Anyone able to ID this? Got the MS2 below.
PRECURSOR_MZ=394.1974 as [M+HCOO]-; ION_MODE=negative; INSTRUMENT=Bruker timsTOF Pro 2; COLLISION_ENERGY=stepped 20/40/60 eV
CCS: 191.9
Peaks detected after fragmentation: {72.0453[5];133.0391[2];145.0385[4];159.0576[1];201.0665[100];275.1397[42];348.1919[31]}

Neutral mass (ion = [M+HCOO]-): 394.1974 - 44.9982 = 349.1992 Da.
Taking C18H27N3O4 from the 28 candidates at 10 ppm (-2.7 ppm error, RDBE 7).
Fragment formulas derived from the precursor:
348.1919 C18H26N3O4-, loss of formic acid from the adduct (CH2O2)
275.1397 C15H19N2O3-, loss of C4H9NO3
201.0665 C11H9N2O2-, loss of C8H19NO4
72.0453 C3H6NO-, loss of C16H22N2O5
In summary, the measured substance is CNC(=O)CC1(O)CCCN(C(=O)c2cccnc2OCC(C)C)C1, of composition C18H27N3O4.
